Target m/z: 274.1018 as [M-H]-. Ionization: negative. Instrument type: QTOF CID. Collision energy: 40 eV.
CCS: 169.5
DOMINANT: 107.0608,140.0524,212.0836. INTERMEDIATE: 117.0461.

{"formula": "C14H17N3OS", "smiles": "CCN(Cc1cccs1)C(=O)c1cc(C2CC2)[nH]n1"}
